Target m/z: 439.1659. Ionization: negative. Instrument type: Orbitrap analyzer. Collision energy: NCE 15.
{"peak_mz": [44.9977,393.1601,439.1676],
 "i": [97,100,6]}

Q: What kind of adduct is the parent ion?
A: [M+HCOO]-
Q: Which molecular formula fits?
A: C18H26N4O4S
Q: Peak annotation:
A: 393.1601 C18H25N4O4S-
Q: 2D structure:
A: Cc1nn(CCNC(=O)C2CCN(S(C)(=O)=O)CC2)c(C)c1-c1ccco1
